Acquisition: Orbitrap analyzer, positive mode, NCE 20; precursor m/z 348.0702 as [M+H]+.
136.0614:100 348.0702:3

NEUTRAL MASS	347.0631
FORMULA	C10H14N5O7P
FRAGMENTS	136.0614 C5H6N5+
CLASS	Nucleosides, nucleotides, and analogues > Purine nucleotides > Purine ribonucleotides
NP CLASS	Carbohydrates > Nucleosides > Purine nucleos(t)ides
SMILES	Nc1ncnc2c1ncn2C1OC(COP(=O)(O)O)C(O)C1O
NAME	5'-adenylic acid
REPORTED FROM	Homo sapiens, Caenorhabditis elegans, Phaseolus vulgaris, among others
